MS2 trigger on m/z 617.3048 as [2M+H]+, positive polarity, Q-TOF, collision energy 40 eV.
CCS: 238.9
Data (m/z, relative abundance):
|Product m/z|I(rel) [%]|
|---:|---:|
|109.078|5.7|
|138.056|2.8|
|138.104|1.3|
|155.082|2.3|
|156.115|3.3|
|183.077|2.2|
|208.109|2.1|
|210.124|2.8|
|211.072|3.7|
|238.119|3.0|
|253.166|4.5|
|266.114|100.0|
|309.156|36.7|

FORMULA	C14H20N4O4
GROUPS	amide, lactam
SMILES	O=C(C1CC(=O)N(C)C1)N1CC(OCc2nc(CC)no2)C1
